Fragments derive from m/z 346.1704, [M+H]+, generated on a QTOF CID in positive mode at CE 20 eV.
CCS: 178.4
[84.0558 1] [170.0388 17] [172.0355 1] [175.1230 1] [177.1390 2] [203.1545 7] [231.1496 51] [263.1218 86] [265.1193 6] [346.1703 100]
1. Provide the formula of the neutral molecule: C17H23N5OS
2. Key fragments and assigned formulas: 263.1218 C14H19N2OS+; 231.1496 C14H19N2O+; 170.0388 C6H8N3OS+
3. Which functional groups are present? amide; aniline nitrogen; thioether; benzene ring; piperidine
4. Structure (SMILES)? CC(Sc1nncn1C)C(=O)Nc1ccccc1N1CCCCC1
